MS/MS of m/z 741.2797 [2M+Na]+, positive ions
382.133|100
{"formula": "C19H19F2N3O2", "instrument": "Bruker timsTOF Pro 2", "collision_energy": "40 eV", "ccs": "253.2"}
